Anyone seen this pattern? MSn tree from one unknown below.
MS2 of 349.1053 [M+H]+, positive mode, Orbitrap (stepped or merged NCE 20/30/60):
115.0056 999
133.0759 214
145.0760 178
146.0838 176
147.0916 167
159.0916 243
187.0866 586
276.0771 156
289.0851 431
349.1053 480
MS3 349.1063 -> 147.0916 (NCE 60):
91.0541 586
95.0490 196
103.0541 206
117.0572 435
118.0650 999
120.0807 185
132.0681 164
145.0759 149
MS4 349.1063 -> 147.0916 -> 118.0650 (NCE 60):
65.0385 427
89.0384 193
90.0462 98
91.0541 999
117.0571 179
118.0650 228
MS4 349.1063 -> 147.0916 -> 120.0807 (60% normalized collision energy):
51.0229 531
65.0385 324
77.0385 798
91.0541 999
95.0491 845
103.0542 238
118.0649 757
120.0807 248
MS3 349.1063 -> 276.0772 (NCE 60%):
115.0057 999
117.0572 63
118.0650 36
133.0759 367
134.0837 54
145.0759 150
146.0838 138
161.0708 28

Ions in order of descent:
C16H18ClN4O3+ -(C7H7ClN2O3)-> C9H11N2+ -(CH3N)-> C8H8N+
C16H18ClN4O3+ -(C7H7ClN2O3)-> C9H11N2+ -(CHN)-> C8H10N+
From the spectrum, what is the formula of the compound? C16H17ClN4O3
Top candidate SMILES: COCC(=O)N1CCc2cc(NC(=O)Cn3cc(Cl)cn3)ccc21
